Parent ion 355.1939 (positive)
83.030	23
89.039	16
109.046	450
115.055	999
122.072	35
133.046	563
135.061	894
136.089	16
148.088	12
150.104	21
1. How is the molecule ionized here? [M+H]+
2. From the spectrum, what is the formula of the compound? C20H23FN4O
3. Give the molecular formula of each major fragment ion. 135.061 C9H8F+; 133.046 C9H6F+; 109.046 C7H6F+
4. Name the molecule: 1-[1-(3-fluorophenyl)cyclopropanecarbonyl]-4-(6-methylpyridazin-3-yl)-1,4-diazepane
5. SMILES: Cc1ccc(N2CCCN(C(=O)C3(c4cccc(F)c4)CC3)CC2)nn1
6. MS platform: Bruker timsTOF Pro 2
7. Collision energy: 60 eV
8. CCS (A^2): 173.6
